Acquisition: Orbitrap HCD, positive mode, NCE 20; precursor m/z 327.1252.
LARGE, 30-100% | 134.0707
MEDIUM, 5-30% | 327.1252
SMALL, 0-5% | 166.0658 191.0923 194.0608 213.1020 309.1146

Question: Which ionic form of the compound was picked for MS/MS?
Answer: [M+H]+
Question: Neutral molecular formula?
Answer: C17H15FN4O2
Question: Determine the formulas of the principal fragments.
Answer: 134.0707 C7H8N3+
Question: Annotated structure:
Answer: c1ccc2nc(NC(=O)CNC(=O)Cc3ccccc3F)[nH]c2c1
Question: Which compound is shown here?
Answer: N-{[(1H-1,3-BENZODIAZOL-2-YL)CARBAMOYL]METHYL}-2-(2-FLUOROPHENYL)ACETAMIDE
